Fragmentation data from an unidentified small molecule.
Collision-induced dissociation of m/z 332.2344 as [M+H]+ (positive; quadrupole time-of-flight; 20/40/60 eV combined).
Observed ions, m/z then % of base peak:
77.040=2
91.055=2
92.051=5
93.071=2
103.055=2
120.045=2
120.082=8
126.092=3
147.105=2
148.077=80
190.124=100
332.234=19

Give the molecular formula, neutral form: C19H29N3O2. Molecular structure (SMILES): CCN(c1ccc(C(=O)NC(C)CN2CCCC2=O)cc1)C(C)C. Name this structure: 4-[ethyl(propan-2-yl)amino]-N-[1-(2-oxopyrrolidin-1-yl)propan-2-yl]benzamide.
